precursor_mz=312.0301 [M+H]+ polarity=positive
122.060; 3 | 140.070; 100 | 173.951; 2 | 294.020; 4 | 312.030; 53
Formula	C13H11Cl2N3O2
Fragments	294.020 C13H10Cl2N3O+; 122.060 C7H8NO+
Rdbe	9
Smiles	COc1cccc(CNC(=O)c2c(Cl)cncc2Cl)n1
Instrument	Orbitrap ID-X
Collision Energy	NCE 20
